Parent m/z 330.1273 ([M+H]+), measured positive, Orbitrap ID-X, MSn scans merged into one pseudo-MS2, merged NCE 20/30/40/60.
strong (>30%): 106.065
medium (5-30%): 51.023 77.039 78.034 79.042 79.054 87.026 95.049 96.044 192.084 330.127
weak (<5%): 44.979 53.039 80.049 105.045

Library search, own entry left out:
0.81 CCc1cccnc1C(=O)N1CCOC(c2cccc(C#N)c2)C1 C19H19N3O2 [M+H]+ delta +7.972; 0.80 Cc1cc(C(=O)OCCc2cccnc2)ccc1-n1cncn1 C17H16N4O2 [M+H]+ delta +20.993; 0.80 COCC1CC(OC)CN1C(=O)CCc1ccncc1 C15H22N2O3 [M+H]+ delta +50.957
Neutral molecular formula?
C17H19N3O2S
Product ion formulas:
106.065 C7H8N+, 87.026 C4H7S+, 78.034 C5H4N+, 77.039 C6H5+, 51.023 C4H3+
What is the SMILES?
O=C(NCCc1ccncc1)c1ccc(OC2CCSC2)nc1
